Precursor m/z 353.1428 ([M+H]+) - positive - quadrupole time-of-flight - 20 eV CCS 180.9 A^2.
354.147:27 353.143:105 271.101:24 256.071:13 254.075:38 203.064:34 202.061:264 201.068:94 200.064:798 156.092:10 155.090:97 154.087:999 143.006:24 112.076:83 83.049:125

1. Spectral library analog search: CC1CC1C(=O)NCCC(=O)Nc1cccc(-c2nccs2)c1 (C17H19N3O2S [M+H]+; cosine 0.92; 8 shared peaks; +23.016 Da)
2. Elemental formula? C18H22ClFN2O2
3. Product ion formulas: 254.075 C13H14ClFNO+; 200.064 C10H12ClFN+; 154.087 C8H12NO2+; 112.076 C6H10NO+; 83.049 C5H7O+
4. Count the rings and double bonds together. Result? 8
5. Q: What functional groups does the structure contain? amide; benzene ring; aryl fluoride; aryl chloride
6. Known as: N-[(2-chloro-6-fluorophenyl)methyl]-N-cyclopropyl-3-[(2-methylcyclopropyl)formamido]propanamide
7. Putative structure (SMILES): CC1CC1C(=O)NCCC(=O)N(Cc1c(F)cccc1Cl)C1CC1
